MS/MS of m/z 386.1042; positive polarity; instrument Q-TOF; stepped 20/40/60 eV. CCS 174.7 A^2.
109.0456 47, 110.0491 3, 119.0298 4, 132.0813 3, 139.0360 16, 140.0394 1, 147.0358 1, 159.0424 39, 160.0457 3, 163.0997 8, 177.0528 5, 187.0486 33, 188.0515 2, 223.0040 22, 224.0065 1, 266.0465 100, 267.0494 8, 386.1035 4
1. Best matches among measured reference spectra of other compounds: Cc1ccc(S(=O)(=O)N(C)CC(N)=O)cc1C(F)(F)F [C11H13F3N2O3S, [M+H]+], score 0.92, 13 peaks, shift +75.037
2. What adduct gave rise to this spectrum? [M+H]+
3. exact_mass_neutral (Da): 385.0959
4. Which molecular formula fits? C18H18F3NO3S
5. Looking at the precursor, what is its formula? C18H19F3NO3S+
6. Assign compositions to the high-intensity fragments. 266.0465 C10H11F3NO2S+, 223.0040 C8H6F3O2S+, 163.0997 C10H13NO+, 159.0424 C8H6F3+
7. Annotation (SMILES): c1ccc(C2COCCN2S(=O)(=O)c2ccc(CC(F)(F)F)cc2)cc1
8. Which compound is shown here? 3-phenyl-4-[4-(2,2,2-trifluoroethyl)benzenesulfonyl]morpholine
